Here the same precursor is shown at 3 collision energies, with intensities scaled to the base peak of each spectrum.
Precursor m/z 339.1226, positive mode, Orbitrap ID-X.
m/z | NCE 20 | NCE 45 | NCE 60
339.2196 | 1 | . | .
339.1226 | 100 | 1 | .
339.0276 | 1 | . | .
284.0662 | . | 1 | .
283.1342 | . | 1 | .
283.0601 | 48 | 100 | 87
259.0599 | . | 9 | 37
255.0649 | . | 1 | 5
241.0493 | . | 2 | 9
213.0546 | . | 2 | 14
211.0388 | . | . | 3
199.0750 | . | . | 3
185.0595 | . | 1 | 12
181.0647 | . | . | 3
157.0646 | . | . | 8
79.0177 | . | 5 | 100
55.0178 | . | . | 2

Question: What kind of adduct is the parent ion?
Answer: [M+H]+
Question: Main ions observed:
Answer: 283.0601 C16H11O5+, 213.0546 C13H9O3+, 185.0595 C12H9O2+
Question: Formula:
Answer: C20H18O5
Question: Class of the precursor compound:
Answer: Phenylpropanoids and polyketides / Isoflavonoids
Question: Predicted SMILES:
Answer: CC(C)=CCc1c(O)cc(O)c2c(=O)c(-c3ccc(O)cc3)coc12
Question: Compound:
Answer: Lupiwighteone
Question: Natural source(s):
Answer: Glycyrrhiza uralensis, Vigna angularis, Glycyrrhiza inflata and others
